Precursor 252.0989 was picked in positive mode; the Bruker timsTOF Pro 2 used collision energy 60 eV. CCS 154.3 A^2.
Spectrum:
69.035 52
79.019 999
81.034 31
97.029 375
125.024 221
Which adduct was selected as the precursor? [M+H]+
State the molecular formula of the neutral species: C11H13N3O4
Exam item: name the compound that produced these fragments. ethyl 5-{[(5-methyl-1,3,4-oxadiazol-2-yl)amino]methyl}furan-2-carboxylate
Any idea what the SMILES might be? CCOC(=O)c1ccc(CNc2nnc(C)o2)o1
